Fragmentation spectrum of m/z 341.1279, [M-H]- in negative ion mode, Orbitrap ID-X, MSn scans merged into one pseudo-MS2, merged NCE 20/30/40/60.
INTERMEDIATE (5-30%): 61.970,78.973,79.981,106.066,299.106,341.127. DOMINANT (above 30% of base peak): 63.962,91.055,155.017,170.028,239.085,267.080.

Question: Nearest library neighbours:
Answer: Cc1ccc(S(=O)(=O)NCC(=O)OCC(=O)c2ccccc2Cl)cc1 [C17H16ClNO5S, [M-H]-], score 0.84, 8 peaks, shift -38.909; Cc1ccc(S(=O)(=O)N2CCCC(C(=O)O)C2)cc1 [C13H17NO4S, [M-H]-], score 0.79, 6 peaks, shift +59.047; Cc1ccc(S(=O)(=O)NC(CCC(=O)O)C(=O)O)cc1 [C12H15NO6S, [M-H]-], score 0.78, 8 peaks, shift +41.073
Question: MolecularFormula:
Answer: C14H22N4O4S
Question: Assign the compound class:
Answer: Carboxylic acids and derivatives / Amino acids, peptides, and analogues
Question: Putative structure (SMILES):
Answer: c1cc(S(=O)(=O)NC(CCCN=C(N)N)C(=O)OC)ccc1C
Question: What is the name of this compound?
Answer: Tame
